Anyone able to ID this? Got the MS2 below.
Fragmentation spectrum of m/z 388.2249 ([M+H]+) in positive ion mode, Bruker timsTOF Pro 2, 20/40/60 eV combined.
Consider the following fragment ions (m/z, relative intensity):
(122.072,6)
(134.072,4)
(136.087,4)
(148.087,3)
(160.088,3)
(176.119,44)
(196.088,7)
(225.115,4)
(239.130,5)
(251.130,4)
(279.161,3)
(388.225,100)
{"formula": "C22H25N7", "smiles": "c1cncc(-c2nc3c(c(N4CCCC(c5nncn5C5CC5)C4)n2)CCC3)c1"}
